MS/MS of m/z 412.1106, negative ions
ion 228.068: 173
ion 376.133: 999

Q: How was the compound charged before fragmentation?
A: [M+Cl]-
Q: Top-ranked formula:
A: C18H23N3O4S
Q: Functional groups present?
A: amide; sulfonamide; benzene ring; pyridine
Q: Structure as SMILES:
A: CCC(C)NS(=O)(=O)c1ccc(OCC(=O)NCc2ccncc2)cc1
Q: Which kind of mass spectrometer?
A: Orbitrap ID-X
Q: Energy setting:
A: NCE 20
